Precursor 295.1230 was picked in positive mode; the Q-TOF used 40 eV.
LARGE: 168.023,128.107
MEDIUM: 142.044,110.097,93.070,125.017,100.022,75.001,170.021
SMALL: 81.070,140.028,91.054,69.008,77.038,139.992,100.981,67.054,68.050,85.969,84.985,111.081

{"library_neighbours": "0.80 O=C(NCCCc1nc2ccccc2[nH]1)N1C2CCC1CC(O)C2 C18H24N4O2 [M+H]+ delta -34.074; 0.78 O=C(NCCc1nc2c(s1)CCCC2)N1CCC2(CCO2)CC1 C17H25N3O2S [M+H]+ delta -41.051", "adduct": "[M+H]+", "neutral_mass": "294.1150", "formula": "C13H18N4O2S", "rdbe": "7", "smiles": "O=C(Nc1nnc(C2CC2)s1)NC1CC2CC(O)C1C2", "name": "1-(5-cyclopropyl-1,3,4-thiadiazol-2-yl)-3-[(1RS,2RS&,4SR,6SR&)-6-hydroxybicyclo[2.2.1]heptan-2-yl]urea"}
